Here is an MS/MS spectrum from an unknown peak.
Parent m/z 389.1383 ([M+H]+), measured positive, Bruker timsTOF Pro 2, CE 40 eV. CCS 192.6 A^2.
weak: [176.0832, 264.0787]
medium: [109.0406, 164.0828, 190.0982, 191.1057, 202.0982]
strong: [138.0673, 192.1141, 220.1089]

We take [M+H]+, so the intact neutral weighs 389.1383 - 1.0073 = 388.1310 Da.
Within 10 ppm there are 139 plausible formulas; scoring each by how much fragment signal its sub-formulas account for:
C14H18F2N6O5 +0.9 ppm, 100%
C15H22F2N6S2 -1.3 ppm, 100%
C16H24N2O7S +1.5 ppm, 100%
C17H20N6O3S -1.9 ppm, 100%
C19H21ClN4O3 +2.1 ppm, 100%
Fragment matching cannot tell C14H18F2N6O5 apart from C19H21ClN4O3; the correct formula is C19H21ClN4O3 (+2.1 ppm, RDBE 11).
Sub-formulas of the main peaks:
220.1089 C11H14N3O2+, loss of C8H8ClNO
202.0982 C11H12N3O+, loss of C8H10ClNO2
190.0982 C10H12N3O+, loss of C9H10ClNO2
Assign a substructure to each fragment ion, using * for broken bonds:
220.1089 *C(=O)C1CCN(c2nccc(OC)n2)CC1
190.0982 *C1CCN(c2nccc(OC)n2)CC1
The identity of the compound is COc1ccnc(N2CCC(C(=O)N3CCOc4ccc(Cl)cc43)CC2)n1, formula C19H21ClN4O3.
